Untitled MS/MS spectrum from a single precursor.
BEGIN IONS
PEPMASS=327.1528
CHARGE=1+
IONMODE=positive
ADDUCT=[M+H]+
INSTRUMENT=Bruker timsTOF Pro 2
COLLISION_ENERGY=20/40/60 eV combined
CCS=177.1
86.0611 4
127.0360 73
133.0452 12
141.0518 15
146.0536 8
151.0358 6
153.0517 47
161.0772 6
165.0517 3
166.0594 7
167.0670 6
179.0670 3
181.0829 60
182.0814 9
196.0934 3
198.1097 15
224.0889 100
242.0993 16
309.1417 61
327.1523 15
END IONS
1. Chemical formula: C16H20F2N2O3
2. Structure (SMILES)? CC(CNC(=O)N1CCC(c2cccc(F)c2F)CC1)C(=O)O
